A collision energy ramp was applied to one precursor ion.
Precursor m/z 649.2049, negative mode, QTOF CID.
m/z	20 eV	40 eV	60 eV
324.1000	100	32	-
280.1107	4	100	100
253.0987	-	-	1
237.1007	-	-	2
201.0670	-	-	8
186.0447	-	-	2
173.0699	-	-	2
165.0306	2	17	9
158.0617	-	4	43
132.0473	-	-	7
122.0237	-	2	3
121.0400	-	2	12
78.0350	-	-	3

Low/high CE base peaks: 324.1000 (C17H14N3O4-) / 280.1107 (C16H14N3O2-).
{"adduct": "[2M-H]-", "formula": "C17H15N3O4", "smiles": "O=C1Cc2cc(C(C)NC(=O)c3ccc(C(=O)O)nc3)ccc2N1"}
